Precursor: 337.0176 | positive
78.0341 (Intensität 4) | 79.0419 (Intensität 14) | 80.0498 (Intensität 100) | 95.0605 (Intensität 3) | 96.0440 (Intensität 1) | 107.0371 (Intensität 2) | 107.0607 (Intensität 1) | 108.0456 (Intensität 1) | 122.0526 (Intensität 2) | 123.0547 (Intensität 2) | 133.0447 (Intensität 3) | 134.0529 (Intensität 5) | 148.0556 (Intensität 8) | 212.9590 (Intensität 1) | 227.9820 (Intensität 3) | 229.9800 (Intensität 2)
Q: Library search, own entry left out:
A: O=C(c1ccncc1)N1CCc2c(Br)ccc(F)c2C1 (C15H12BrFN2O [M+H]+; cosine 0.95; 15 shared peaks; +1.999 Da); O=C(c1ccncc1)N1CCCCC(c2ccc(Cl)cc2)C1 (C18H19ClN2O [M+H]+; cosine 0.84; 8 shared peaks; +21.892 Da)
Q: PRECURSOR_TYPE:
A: [M+H]+
Q: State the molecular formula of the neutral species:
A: C14H13BrN2O3
Q: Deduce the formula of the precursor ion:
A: C14H14BrN2O3+
Q: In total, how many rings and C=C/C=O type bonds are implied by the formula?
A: 9
Q: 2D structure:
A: C=C(Br)COC(=O)c1ccc(-n2c(C)c[nH]c2=O)cc1
Q: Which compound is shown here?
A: 2-bromoprop-2-en-1-yl 4-(5-methyl-2-oxo-2,3-dihydro-1H-imidazol-1-yl)benzoate
Q: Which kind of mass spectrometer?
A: Bruker timsTOF Pro 2
Q: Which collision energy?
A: 60 eV
Q: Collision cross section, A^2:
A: 172.8
